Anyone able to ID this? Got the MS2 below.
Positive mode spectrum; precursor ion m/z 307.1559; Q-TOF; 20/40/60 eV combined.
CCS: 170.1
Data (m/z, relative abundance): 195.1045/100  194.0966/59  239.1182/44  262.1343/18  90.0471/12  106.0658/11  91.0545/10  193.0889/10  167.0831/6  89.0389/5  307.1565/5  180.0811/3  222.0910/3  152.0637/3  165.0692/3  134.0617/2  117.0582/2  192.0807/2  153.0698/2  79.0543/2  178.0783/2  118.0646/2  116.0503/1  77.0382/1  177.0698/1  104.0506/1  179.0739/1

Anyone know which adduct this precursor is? [M+H]+. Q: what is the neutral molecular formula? C18H18N4O. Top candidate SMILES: NC(=O)C(Nc1cccc(Cn2cccn2)c1)c1ccccc1.
